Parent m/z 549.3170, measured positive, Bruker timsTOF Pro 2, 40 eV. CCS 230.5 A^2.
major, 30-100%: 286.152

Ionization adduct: [2M+Na]+
Write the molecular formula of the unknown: C14H21N3O2
Main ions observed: 286.152 C14H21N3NaO2+
